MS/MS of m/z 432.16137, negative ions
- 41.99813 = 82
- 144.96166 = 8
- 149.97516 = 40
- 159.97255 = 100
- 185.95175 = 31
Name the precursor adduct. [M-H]-. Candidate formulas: C23H29Cl2N3O (-0.3 ppm), C17H26F2N5O4P (-0.9 ppm), C18H26ClF2N5O3 (-1.3 ppm), C13H26ClF6N5O2 (+1.7 ppm); 80 CHNOPSFCl formulas within 5 ppm. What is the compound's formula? C23H29Cl2N3O. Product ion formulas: 159.97255 C6H4Cl2N-, 149.97516 C7HClNO-, 41.99813 CNO-. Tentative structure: CCCCN1CCC(N(Cc2ccccc2)C(=O)Nc2ccc(Cl)c(Cl)c2)CC1. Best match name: NAcM-OPT. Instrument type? Orbitrap ID-X. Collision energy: NCE 60%.
